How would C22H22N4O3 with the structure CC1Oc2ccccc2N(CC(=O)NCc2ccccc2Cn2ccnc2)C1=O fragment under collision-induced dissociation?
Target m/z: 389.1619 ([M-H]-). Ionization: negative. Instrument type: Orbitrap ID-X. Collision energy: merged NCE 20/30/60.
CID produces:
389.1618 100 C22H21N4O3-
162.0557 75 C9H8NO2-
67.0298 74 C3H3N2-
120.0455 36 C7H6NO-
41.9982 33 CNO-
240.1137 30
219.0769 26 C11H11N2O3-
148.0398 23 C8H6NO2-
